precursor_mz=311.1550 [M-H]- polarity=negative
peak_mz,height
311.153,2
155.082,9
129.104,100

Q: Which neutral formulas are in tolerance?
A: C14H24N4O2S (+0.9 ppm), C13H26ClFN2O3 (+2.2 ppm), C11H25FN4O3S (-2.8 ppm), C11H22F2N4O4 (+4.4 ppm), C11H26Cl2N6 (+8.6 ppm); 28 CHNOPSFCl formulas within 10 ppm
Q: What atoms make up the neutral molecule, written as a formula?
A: C14H24N4O2S
Q: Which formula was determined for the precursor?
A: C14H23N4O2S-
Q: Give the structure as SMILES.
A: CCC(NC(=O)NCC(=O)NCC(C)C)c1nc(C)cs1
Q: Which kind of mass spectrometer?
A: Bruker timsTOF Pro 2
Q: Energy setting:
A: 20/40/60 eV combined
Q: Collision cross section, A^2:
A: 177.7
